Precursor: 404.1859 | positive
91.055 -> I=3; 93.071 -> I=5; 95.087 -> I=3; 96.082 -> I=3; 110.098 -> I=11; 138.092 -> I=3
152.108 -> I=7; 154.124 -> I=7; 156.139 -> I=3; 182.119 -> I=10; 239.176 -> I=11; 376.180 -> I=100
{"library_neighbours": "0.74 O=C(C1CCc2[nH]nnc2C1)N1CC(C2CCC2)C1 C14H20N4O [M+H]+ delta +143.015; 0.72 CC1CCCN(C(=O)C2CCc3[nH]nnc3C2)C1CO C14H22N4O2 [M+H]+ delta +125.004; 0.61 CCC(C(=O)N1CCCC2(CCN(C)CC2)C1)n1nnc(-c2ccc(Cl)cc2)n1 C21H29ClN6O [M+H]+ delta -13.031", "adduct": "[M+H]+", "neutral_mass": "403.1775", "candidate_formulas": "C18H31ClN3O3P (-1.3 ppm), C20H26ClN5O2 (+2.8 ppm), C22H29NO4S (-7.7 ppm), C13H31ClFN7S2 (+7.8 ppm); 98 CHNOPSFCl formulas within 10 ppm", "formula": "C20H26ClN5O2", "fragments": "182.119 C10H16NO2+; 154.124 C9H16NO+; 152.108 C9H14NO+; 110.098 C7H12N+; 93.071 C7H9+", "smiles": "CCC(C(=O)N1CCCC2(CCOCC2)C1)n1nnc(-c2ccc(Cl)cc2)n1", "instrument": "Bruker timsTOF Pro 2", "collision_energy": "stepped 20/40/60 eV", "ccs": "203.0"}
